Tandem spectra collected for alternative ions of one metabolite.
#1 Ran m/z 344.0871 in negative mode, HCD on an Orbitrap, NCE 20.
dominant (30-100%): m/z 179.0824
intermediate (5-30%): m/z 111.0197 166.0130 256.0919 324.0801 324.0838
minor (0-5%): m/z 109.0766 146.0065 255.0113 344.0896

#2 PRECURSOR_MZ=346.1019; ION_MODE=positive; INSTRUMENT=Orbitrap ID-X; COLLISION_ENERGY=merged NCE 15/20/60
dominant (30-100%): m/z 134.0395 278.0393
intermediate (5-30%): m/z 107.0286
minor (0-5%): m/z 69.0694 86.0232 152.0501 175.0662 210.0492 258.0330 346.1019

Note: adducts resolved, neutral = 345.0944 from 344.0871 as [M-H]-; 345.0946 from 346.1019 as [M+H]+.
Question: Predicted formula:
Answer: C17H16FN3O2S
Question: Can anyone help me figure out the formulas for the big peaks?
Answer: from the [M-H]- precursor, 324.0801 C17H14N3O2S-, 256.0919 C14H14N3S-, 179.0824 C9H11N2O2-, 166.0130 C8H5FNS-, 111.0197 C4H3N2O2-
Question: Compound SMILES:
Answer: N#Cc1ccc(F)c(CSc2nc(O)cc(=O)n2C2CCCC2)c1
